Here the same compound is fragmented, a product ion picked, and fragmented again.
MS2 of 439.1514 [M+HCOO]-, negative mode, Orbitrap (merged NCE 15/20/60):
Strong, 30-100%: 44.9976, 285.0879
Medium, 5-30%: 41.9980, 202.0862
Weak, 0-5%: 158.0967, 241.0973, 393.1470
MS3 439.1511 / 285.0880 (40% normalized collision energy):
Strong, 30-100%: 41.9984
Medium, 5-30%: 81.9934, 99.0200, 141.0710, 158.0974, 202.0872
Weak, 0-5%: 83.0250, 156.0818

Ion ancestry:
C23H23N2O7-, minus C8H10O3 gives C15H13N2O4-
Q: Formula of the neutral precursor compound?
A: C22H22N2O5
Q: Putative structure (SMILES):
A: O=C(NCC(=O)N1CCC2(CC1)OC(=O)c1ccccc12)OCc1ccccc1
